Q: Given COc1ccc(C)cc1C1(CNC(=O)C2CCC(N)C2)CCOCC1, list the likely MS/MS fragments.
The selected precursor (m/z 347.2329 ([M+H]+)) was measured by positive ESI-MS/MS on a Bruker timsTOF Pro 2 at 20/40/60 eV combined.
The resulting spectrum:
S, 30-100% | 347.234 [C20H31N2O3+]
M, 5-30% | 201.128 [C14H17O+] / 112.076 [C6H10NO+] / 135.081 [C9H11O+] / 173.096 [C12H13O+] / 219.138 [C14H19O2+] / 175.112 [C12H15O+] / 105.070 [C8H9+] / 189.128 [C13H17O+] / 186.105 [C13H14O+] / 236.165 [C14H22NO2+] / 159.081 [C11H11O+] / 158.073 [C11H10O+] / 172.088 [C12H12O+] / 145.065 [C10H9O+] / 160.088 [C11H12O+]
W, 0-5% | 67.055 [C5H7+] / 84.081 [C5H10N+] / 69.070 [C5H9+] / 171.081 [C12H11O+]
